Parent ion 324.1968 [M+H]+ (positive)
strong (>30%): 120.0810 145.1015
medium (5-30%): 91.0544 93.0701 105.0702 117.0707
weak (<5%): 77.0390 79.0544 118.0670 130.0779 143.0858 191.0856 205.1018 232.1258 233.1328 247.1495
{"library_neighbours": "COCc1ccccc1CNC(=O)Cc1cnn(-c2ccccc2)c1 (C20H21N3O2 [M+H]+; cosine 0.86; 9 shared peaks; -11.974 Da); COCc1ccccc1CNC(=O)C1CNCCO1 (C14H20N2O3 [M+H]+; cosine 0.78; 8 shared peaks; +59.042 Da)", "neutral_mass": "323.1885", "candidate_formulas": "C21H25NO2 (+3.1 ppm), C10H25N7O5 (-6.8 ppm), C16H25F4NO (+7.1 ppm), C14H22FN7O (+7.8 ppm); 21 CHNOPSFCl formulas within 10 ppm", "formula": "C21H25NO2", "fragments": "145.1015 C11H13+, 130.0779 C10H10+, 120.0810 C8H10N+, 118.0670 C8H8N+, 117.0707 C9H9+, 105.0702 C8H9+, 93.0701 C7H9+, 91.0544 C7H7+", "diagnostic_ions": "91.0544 = benzyl/tropylium", "smiles": "COCc1ccccc1CNC(=O)Cc1ccc2c(c1)CCCC2", "instrument": "Bruker timsTOF Pro 2", "collision_energy": "40 eV", "ccs": "263.6"}
